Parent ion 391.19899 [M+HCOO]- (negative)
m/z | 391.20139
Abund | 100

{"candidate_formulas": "C10H28ClFN8O2 (0.0 ppm), C18H26N4O3 (+0.9 ppm), C11H26N10OS (-1.1 ppm); 16 CHNOPSFCl formulas within 5 ppm", "formula": "C18H26N4O3", "instrument": "Orbitrap ID-X", "collision_energy": "20% (normalized)"}
